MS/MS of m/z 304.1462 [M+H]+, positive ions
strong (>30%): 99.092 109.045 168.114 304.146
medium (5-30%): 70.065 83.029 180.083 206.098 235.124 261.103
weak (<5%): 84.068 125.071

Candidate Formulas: C13H19F2N3O3 (-1.7 ppm), C16H18FN3O2 (+2.0 ppm), C13H22ClF4N (+4.1 ppm), C11H24F2NO4P (-7.2 ppm), C9H23FN3O5P (+9.9 ppm); 28 CHNOPSFCl formulas within 10 ppm
Formula: C16H18FN3O2
Fragments: 261.103 C14H14FN2O2+, 235.124 C13H16FN2O+, 206.098 C12H13FNO+, 180.083 C10H11FNO+, 168.114 C8H14N3O+, 109.045 C7H6F+, 99.092 C5H11N2+, 70.065 C4H8N+
Smiles: O=C(Cc1ccccc1F)N1CCN(Cc2ccon2)CC1
Instrument: Bruker timsTOF Pro 2
Collision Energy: 20/40/60 eV combined
Ccs: 169.6
